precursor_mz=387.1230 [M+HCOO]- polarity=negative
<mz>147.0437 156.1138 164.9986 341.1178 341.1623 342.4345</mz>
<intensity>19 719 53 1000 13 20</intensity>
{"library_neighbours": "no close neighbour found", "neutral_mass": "342.1259", "formula": "C15H20ClFN4O2", "fragments": "341.1178 C15H19ClFN4O2-; 156.1138 C7H14N3O-", "neutral_losses": "CH2O2 (formic acid from the adduct) to 341.1178", "smiles": "CN(C)C(=O)N1CCN(C(=O)NCc2ccc(Cl)cc2F)CC1", "instrument": "Bruker timsTOF Pro 2", "collision_energy": "stepped 20/40/60 eV", "ccs": "205.7"}
